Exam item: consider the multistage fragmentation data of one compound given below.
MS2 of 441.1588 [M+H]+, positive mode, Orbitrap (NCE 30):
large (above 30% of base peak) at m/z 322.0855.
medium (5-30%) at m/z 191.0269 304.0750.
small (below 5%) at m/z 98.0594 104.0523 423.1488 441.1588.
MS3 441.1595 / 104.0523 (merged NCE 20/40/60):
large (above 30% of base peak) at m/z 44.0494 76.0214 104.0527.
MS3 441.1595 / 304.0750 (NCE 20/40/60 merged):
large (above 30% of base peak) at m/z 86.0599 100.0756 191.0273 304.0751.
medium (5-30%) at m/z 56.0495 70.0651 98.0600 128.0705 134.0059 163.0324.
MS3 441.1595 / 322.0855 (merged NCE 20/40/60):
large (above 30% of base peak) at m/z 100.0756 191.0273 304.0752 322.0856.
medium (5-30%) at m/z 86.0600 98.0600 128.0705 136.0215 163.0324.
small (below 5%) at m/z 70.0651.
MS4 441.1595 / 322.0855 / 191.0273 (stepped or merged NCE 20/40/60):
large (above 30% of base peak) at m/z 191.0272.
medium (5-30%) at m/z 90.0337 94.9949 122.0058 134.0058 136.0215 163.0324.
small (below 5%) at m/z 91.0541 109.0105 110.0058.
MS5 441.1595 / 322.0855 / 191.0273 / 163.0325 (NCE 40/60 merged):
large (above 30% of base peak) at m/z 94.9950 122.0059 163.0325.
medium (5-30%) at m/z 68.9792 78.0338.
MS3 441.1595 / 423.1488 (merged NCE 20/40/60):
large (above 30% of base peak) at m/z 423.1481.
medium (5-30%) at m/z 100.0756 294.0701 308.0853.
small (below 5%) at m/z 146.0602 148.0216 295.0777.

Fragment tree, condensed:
C22H25N4O4S+, minus C8H11NO gives C14H14N3O3S+
C22H25N4O4S+, minus H2O gives C22H23N4O3S+
Formula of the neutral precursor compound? C22H24N4O4S
Canonical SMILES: COc1ccc(C)cc1NC(=O)Cn1nc(C(=O)N2CCOCC2)cc1-c1cccs1
